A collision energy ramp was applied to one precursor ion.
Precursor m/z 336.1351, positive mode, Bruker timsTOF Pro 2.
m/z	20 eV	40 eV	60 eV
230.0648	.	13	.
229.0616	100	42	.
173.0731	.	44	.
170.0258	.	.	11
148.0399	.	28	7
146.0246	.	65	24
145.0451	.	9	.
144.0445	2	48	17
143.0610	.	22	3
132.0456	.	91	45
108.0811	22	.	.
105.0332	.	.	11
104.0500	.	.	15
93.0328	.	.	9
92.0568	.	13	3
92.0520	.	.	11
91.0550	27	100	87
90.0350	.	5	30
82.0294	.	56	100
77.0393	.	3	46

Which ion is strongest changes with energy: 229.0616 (C12H9N2O3+) at the low end, 82.0294 (C4H4NO+) at the high end.
Adduct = [M+H]+
Fragments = 229.0616 C12H9N2O3+, 173.0731 C10H9N2O+, 170.0258 C10H4NO2+, 148.0399 C8H6NO2+, 146.0246 C8H4NO2+, 143.0610 C9H7N2+, 132.0456 C8H6NO+, 108.0811 C7H10N+
Formula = C19H17N3O3
Smiles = Cc1cc(C(=O)Nc2ccccc2C(=O)NCc2ccccc2)on1
Name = N-[2-(benzylcarbamoyl)phenyl]-3-methyl-1,2-oxazole-5-carboxamide
